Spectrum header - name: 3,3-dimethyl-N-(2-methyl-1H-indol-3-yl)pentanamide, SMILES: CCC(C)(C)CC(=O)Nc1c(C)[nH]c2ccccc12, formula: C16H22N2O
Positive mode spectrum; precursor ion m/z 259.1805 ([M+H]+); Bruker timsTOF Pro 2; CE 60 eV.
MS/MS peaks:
mz:77.0387; y:0.30 | mz:102.0459; y:0.03 | mz:103.0546; y:0.38 | mz:104.0507; y:0.23 | mz:120.0809; y:0.07 | mz:128.0498; y:0.06 | mz:130.0656; y:1.00 | mz:132.0687; y:0.75 | mz:145.0764; y:0.04
CCS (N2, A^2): 164.5
